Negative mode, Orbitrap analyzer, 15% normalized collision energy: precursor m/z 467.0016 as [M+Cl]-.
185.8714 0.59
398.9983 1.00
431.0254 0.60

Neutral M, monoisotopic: 432.0321. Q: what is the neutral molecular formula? C19H17BrN2O5. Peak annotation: 431.0254 C19H16BrN2O5-, 398.9983 C18H12BrN2O4-. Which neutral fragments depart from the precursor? ClH (hydrogen chloride) to 431.0254. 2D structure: O=C(Nc1ccc2c(c1)OCO2)C1c2cc(Br)ccc2CCN1C(=O)OC.
